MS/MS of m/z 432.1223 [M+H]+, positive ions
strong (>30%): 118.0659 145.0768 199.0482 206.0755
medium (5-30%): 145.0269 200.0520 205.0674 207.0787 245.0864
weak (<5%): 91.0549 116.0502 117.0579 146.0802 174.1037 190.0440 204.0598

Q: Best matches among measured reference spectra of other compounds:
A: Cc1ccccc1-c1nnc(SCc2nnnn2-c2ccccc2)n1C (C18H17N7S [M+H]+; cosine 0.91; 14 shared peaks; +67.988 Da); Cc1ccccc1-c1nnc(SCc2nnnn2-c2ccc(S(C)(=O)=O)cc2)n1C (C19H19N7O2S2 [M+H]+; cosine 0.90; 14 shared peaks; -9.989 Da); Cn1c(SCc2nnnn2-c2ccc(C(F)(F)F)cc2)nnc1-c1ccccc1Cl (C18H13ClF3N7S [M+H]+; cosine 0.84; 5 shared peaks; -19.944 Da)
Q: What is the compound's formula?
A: C19H16F3N7S
Q: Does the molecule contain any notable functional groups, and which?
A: thioether; benzene ring; trifluoromethyl
Q: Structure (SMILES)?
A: Cc1ccccc1-c1nnc(SCc2nnnn2-c2ccc(C(F)(F)F)cc2)n1C
Q: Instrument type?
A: Bruker timsTOF Pro 2
Q: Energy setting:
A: 40 eV
Q: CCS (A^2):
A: 199.9
